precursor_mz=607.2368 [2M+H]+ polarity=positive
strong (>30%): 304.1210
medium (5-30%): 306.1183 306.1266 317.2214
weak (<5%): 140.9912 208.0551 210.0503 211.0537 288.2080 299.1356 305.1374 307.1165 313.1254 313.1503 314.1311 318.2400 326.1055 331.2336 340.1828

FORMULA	C16H18ClN3O
FRAGMENTS	304.1210 C16H19ClN3O+
SMILES	Cc1n[nH]c(C)c1C1CCCN1C(=O)c1ccccc1Cl
INSTRUMENT	Bruker timsTOF Pro 2
COLLISION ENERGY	20 eV
CCS	235.7
